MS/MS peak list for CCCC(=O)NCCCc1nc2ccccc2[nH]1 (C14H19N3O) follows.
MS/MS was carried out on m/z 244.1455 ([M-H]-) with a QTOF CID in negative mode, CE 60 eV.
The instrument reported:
117.046 <116> (C7H5N2-) | 130.054 <1000> (C8H6N2-) | 143.062 <537> (C9H7N2-) | 145.077 <36> (C9H9N2-) | 157.077 <203> (C10H9N2-) | 174.105 <48> (C10H12N3-)
